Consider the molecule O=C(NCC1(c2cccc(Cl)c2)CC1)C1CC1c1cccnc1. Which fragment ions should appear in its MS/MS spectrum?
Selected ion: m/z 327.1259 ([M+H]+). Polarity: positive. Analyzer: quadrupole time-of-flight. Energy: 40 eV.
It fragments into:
strong (>30%): 118.0654 [C8H8N+] 130.0779 [C10H10+] 146.0605 [C9H8NO+]
medium (5-30%): 91.0544 [C7H7+] 117.0576 [C8H7N+] 120.0809 [C8H10N+] 125.0156 [C7H6Cl+] 129.0703 [C10H9+] 137.0155 [C8H6Cl+] 163.0871 [C9H11N2O+] 165.0468 [C10H10Cl+] 327.1265 [C19H20ClN2O+]
weak (<5%): 102.0467 [C8H6+] 127.0547 [C10H7+] 128.0494 [C9H6N+] 128.0626 [C10H8+] 182.0733 [C10H13ClN+]
